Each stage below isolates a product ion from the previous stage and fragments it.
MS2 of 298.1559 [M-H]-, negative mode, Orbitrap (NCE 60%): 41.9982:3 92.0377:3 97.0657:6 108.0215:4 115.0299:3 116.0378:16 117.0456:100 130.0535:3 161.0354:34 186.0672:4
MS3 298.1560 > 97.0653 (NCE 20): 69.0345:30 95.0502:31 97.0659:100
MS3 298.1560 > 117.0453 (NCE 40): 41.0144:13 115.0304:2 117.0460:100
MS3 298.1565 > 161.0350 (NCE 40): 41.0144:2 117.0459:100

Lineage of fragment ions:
C17H20N3O2- -(C11H11N3O)-> C6H9O-
C17H20N3O2- -(C10H15NO2)-> C7H5N2-
- Elemental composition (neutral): C17H21N3O2
- Structural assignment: C1CCC2(C1)COCCN(C(=O)c1cccc3[nH]cnc13)C2
